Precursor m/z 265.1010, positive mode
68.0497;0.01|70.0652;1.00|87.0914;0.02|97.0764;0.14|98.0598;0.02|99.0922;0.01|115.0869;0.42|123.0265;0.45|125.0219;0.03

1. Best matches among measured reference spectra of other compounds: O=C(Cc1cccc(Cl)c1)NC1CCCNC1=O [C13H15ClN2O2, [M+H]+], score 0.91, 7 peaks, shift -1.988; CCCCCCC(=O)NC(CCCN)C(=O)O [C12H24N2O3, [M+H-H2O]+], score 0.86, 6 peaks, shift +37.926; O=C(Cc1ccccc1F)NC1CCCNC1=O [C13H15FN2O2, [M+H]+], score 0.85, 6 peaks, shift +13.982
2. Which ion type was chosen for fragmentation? [M+H]+
3. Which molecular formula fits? C13H16N2O2S
4. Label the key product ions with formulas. 123.0265 C7H7S+; 115.0869 C5H11N2O+; 97.0764 C5H9N2+; 70.0652 C4H8N+
5. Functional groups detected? amide; lactam; thioether; benzene ring
6. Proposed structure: O=C(CSc1ccccc1)NC1CCCNC1=O
7. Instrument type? Bruker timsTOF Pro 2
8. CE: 40 eV
9. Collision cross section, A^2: 157.1
